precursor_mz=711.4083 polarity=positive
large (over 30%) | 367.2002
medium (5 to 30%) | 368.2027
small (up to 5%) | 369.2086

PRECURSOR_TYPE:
[2M+Na]+
Best-fit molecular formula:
C20H28N2O3
Fragment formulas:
367.2002 C20H28N2NaO3+
double_bond_equivalents:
8
Instrument:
Bruker timsTOF Pro 2
Collision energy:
60 eV
CCS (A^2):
270.1
